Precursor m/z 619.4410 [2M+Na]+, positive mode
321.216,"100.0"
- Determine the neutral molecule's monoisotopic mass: 298.2256
- Predicted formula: C16H30N2O3
- Ion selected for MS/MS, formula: C32H60N4NaO6+
- Determine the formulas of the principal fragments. 321.216 C16H30N2NaO3+
- Instrument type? Bruker timsTOF Pro 2
- Which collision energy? stepped 20/40/60 eV
- CCS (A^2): 248.8
